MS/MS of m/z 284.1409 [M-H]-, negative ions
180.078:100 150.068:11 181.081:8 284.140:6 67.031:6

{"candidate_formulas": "C9H19N9S (-0.8 ppm), C16H19N3O2 (+1.6 ppm), C11H22F3N3S (-1.7 ppm), C8H23N5O4S (+3.9 ppm); 21 CHNOPSFCl formulas within 10 ppm", "formula": "C16H19N3O2", "groups": "amide; benzene ring; pyrazole", "smiles": "O=C(c1cc[nH]n1)N(CCc1ccccc1)C1CCOC1", "instrument": "Bruker timsTOF Pro 2", "collision_energy": "20/40/60 eV combined", "ccs": "171.2"}
